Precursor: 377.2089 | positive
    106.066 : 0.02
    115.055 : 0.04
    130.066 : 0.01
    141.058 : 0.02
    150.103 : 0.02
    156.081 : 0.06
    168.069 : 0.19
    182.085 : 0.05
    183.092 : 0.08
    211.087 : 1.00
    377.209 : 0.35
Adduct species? [M+H]+. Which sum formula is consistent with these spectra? C21H24N6O. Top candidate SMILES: CN(c1ccccc1)c1ccc(C(=O)N2CC(N)C(c3nccn3C)C2)cn1. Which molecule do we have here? 5-[(3S,4R)-3-amino-4-(1-methyl-1H-imidazol-2-yl)pyrrolidine-1-carbonyl]-N-methyl-N-phenylpyridin-2-amine. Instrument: Bruker timsTOF Pro 2. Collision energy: stepped 20/40/60 eV. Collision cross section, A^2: 198.2.
